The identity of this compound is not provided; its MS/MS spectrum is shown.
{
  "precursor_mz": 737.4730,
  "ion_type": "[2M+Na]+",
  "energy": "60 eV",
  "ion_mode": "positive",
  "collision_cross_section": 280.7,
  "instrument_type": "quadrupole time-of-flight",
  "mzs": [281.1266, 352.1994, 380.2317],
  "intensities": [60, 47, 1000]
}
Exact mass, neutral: 357.2416. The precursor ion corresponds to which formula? C42H62N6NaO4+. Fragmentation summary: 380.2317 C21H31N3NaO2+; 352.1994 C19H27N3NaO2+; 281.1266 C15H18N2NaO2+. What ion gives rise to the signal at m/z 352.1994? C19H27N3NaO2+. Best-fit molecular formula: C21H31N3O2. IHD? 8. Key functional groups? amide; urea; benzene ring. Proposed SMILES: O=C(CCNC(=O)NC1CCCCC1)NCC1(c2ccccc2)CCC1. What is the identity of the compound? 3-[(cyclohexylcarbamoyl)amino]-N-[(1-phenylcyclobutyl)methyl]propanamide.
